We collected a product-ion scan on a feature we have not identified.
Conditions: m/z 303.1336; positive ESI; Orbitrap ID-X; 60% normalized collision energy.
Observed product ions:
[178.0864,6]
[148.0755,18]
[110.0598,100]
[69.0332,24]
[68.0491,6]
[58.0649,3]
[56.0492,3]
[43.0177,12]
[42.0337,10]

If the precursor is [M+H]+, then M = 303.1336 - 1.0073 = 302.1263 Da.
19 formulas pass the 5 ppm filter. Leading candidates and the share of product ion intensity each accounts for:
C16H18N2O4 -1.1 ppm, 100%
C11H19ClN6O2 +1.7 ppm, 100%
C10H19N6O3P +2.3 ppm, 100%
C9H18N8O2S -3.4 ppm, 100%
C9H15FN8O3 +4.0 ppm, 100%
Fragment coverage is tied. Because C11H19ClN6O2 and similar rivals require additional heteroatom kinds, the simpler C16H18N2O4 is chosen (-1.1 ppm; RDBE 9).
Going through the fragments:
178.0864 C10H12NO2+, loss of C6H7NO2
148.0755 C9H10NO+, loss of C7H9NO3
110.0598 C6H8NO+, loss of C10H11NO3
68.0491 C4H6N+, loss of C12H13NO4
56.0492 C3H6N+, loss of C13H13NO4
43.0177 C2H3O+, loss of C14H16N2O3
42.0337 C2H4N+, loss of C14H15NO4
Cleavage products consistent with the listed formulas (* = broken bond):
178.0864 *C(=O)C1c2ccccc2OCCN1*
148.0755 *C1c2ccccc2OCCN1*
110.0598 *Cc1nc(C)c(C)o1
Output: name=4-[(4,5-dimethyl-1,3-oxazol-2-yl)methyl]-2,3,4,5-tetrahydro-1,4-benzoxazepine-5-carboxylic acid; formula=C16H18N2O4; smiles=Cc1nc(CN2CCOc3ccccc3C2C(=O)O)oc1C
